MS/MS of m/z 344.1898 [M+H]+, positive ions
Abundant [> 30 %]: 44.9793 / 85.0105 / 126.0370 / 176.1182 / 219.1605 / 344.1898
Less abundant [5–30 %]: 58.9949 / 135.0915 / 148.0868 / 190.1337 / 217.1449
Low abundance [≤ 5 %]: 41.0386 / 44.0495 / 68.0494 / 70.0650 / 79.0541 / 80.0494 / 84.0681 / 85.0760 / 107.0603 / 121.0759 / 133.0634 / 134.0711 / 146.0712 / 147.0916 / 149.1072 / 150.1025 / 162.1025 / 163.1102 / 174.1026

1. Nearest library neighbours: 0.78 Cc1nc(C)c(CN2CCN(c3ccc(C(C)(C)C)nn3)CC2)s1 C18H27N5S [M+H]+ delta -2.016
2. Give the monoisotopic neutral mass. 343.1831
3. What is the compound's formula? C18H25N5S
4. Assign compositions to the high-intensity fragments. 219.1605 C12H19N4+, 190.1337 C11H16N3+, 176.1182 C10H14N3+, 148.0868 C8H10N3+, 126.0370 C6H8NS+
5. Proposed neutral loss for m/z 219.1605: C6H7NS
6. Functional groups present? tertiary amine; piperazine; thiazole; pyrimidine
7. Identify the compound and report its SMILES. Cc1nc(C)c(CN2CCN(c3ncnc4c3CCCC4)CC2)s1
8. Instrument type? Orbitrap ID-X, MSn scans merged into one pseudo-MS2
9. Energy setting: merged NCE 20/30/40/60
